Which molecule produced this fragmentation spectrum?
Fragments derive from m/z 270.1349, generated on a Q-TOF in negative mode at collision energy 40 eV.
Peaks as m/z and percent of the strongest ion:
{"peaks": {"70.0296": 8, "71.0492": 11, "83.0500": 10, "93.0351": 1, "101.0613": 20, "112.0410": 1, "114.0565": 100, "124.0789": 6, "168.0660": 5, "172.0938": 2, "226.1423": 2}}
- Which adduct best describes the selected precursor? [M-H]-
- MolecularFormula: C13H21NO5
- Elucidated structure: C1CC(C(=O)O)CN1C(=O)CCOCC1CCCO1
